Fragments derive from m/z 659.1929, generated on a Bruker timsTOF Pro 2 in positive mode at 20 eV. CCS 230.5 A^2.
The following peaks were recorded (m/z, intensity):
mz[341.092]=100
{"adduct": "[2M+Na]+", "formula": "C16H15FN2O4"}
